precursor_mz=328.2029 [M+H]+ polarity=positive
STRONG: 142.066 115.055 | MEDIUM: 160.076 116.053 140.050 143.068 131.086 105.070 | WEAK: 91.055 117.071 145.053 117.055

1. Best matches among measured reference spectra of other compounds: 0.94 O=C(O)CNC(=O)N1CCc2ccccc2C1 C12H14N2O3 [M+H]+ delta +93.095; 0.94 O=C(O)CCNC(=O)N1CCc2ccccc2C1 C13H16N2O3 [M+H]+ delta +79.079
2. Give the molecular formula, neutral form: C19H25N3O2
3. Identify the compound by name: 7-tert-butyl-N-(3,5-dimethyl-1,2-oxazol-4-yl)-1,2,3,4-tetrahydroisoquinoline-2-carboxamide
4. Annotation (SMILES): Cc1noc(C)c1NC(=O)N1CCc2ccc(C(C)(C)C)cc2C1
5. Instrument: Bruker timsTOF Pro 2
6. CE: 60 eV
7. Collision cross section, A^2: 190.2
